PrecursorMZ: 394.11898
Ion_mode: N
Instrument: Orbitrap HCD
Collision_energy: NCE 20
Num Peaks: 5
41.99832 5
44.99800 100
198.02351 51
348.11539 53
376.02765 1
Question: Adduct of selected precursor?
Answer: [M+HCOO]-
Question: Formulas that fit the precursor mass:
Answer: C15H19N5O3S (-0.2 ppm), C11H23F3N3O2PS (+2.0 ppm), C10H14F3N9O2 (-4.2 ppm), C12H17F6N3O2 (-4.9 ppm); 42 CHNOPSFCl formulas within 5 ppm
Question: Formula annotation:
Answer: C15H19N5O3S
Question: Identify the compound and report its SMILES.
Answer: Cc1ccc(S(=O)(=O)N2CCCC2c2nncn2C)cc1C(N)=O
